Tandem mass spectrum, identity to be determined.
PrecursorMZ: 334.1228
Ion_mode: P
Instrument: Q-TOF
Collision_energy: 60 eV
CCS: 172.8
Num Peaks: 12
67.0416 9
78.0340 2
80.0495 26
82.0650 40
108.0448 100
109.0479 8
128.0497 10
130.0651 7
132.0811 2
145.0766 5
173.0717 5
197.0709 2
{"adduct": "[M+H]+", "formula": "C16H19N3O3S", "smiles": "Cn1cccc1C(=O)Nc1cccc2c1CCN(S(C)(=O)=O)C2", "name": "N-(2-methanesulfonyl-1,2,3,4-tetrahydroisoquinolin-5-yl)-1-methyl-1H-pyrrole-2-carboxamide"}
